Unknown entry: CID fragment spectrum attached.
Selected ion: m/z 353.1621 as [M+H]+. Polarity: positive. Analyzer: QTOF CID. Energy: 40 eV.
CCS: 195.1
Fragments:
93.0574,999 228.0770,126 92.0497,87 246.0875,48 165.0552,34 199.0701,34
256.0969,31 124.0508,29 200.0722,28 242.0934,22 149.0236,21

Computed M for [M+H]+: 353.1621 - 1.0073 = 352.1548
The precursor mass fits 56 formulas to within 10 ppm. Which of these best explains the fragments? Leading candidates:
C14H23F3N4OS +1.0 ppm, 100%
C19H20N4O3 +3.6 ppm, 98%
C13H21N8O2P +6.6 ppm, 100%
Parsimony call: C19H20N4O3 (+3.6 ppm, RDBE 12) beats C13H21N8O2P, which covers the fragments equally but needs more heteroatom kinds.
Top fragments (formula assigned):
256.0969 C15H14NO3+, loss of C4H7N3
246.0875 C12H12N3O3+, loss of C7H9N
228.0770 C12H10N3O2+, loss of C7H11NO
165.0552 C9H9O3+, loss of C10H12N4
93.0574 C6H7N+, loss of C13H14N3O3
92.0497 C6H6N+, loss of C13H15N3O3
Here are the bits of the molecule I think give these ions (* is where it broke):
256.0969 *C(=O)c1ccc(OCc2ccncc2)c(OCC)c1
165.0552 *Oc1ccc(C(*)=O)cc1OCC
93.0574 *Cc1ccncc1
92.0497 *Cc1ccncc1
Assigned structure CCOc1cc(C(=O)Nc2ccn(C)n2)ccc1OCc1ccncc1; molecular formula C19H20N4O3.
